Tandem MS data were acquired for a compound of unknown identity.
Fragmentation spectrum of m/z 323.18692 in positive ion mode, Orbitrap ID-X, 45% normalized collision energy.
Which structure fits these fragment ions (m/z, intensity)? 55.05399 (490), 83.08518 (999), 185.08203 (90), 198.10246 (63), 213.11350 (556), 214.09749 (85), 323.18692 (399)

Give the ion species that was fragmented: [M+H]+
Predicted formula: C19H22N4O
Inferred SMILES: CCn1nccc1-c1cccc(-c2noc(C3CCCCC3)n2)c1
